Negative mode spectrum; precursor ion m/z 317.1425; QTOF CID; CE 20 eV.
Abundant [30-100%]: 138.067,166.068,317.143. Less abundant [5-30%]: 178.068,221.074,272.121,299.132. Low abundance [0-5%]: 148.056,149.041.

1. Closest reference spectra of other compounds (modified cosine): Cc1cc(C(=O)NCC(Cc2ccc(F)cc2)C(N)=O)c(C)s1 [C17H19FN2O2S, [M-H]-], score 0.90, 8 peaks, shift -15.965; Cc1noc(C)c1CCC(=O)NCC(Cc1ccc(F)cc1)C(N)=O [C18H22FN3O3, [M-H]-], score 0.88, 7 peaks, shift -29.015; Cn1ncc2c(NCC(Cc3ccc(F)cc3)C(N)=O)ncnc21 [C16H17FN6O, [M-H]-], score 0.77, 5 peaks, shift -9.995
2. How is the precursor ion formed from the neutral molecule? [M-H]-
3. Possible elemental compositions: C17H23N2O2P (+0.2 ppm), C16H19FN4O2 (+1.8 ppm), C14H24FN2O3P (-3.4 ppm), C16H22N4OS (-5.2 ppm); 37 CHNOPSFCl formulas within 10 ppm
4. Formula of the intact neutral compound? C16H19FN4O2
5. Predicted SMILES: Cc1cc(C(=O)NCC(Cc2ccc(F)cc2)C(N)=O)n(C)n1
